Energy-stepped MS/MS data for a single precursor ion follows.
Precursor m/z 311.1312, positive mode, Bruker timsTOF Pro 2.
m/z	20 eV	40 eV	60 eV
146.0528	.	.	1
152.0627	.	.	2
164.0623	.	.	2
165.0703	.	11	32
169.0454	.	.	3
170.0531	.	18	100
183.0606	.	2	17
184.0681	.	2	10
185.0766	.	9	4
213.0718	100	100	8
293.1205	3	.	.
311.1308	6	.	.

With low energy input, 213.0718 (C14H10FO+) is the prominent product ion; with high energy input, 170.0531 (C12H7F+) is.
Question: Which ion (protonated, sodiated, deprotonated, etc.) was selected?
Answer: [M+H]+
Question: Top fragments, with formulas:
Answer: 213.0718 C14H10FO+, 183.0606 C13H8F+, 170.0531 C12H7F+, 165.0703 C13H9+
Question: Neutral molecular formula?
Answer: C17H15FN4O
Question: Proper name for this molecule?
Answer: 3-fluoro-4'-methyl-N-[(4H-1,2,4-triazol-3-yl)methyl]-[1,1'-biphenyl]-4-carboxamide
Question: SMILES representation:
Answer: c1(C)ccc(-c2ccc(C(=O)NCc3nnc[nH]3)c(F)c2)cc1
